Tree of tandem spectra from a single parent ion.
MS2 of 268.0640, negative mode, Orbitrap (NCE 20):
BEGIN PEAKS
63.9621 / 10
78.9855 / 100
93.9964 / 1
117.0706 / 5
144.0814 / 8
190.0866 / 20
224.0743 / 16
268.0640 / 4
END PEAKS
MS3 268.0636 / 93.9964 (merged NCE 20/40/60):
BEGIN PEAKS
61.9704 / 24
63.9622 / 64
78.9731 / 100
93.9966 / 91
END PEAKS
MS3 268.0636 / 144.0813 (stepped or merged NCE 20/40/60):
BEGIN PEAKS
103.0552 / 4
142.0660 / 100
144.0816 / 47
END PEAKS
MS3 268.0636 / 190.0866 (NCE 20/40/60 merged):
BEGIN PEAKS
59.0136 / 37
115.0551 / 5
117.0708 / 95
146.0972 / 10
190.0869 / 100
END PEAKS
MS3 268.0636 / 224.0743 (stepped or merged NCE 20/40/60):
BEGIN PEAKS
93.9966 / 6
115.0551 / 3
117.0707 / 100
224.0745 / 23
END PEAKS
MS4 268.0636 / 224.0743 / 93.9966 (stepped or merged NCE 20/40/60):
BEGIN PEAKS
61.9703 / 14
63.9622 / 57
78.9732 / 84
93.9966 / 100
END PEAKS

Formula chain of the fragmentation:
C12H14NO4S-, minus C11H10O2 gives CH4NO2S-
C12H14NO4S-, minus C2H4O4S gives C10H10N-
C12H14NO4S-, minus CH2O2S gives C11H12NO2-
C12H14NO4S-, minus CO2 gives C11H14NO2S-, minus C10H10 gives CH4NO2S-
Question: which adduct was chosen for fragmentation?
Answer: [M-H]-
Question: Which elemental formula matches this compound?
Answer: C12H15NO4S
Question: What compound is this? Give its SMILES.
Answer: CS(=O)(=O)N1CCc2ccccc2C1CC(=O)O
